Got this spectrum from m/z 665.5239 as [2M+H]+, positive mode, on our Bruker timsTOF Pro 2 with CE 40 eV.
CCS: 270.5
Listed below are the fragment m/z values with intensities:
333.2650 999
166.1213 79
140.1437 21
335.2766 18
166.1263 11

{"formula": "C19H32N4O", "smiles": "CC(C)C(CNC(=O)N1CCC2(CCCCC2)C1)c1ccnn1C"}
